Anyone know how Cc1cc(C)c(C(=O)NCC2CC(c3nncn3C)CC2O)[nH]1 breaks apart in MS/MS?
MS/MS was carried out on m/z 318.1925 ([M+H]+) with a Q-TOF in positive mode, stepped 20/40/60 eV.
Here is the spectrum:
ions = [(318.193, 24, "C16H24N5O2+"), (223.120, 29, "C10H15N4O2+"), (197.140, 100, "C9H17N4O+"), (180.114, 7, "C9H14N3O+"), (179.130, 25, "C9H15N4+"), (162.103, 34, "C9H12N3+"), (150.103, 6, "C8H12N3+"), (147.080, 5), (122.061, 68, "C7H8NO+"), (96.082, 8, "C6H10N+"), (94.066, 9, "C6H8N+"), (84.057, 6, "C3H6N3+")]
Ion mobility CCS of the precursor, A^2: 178.4
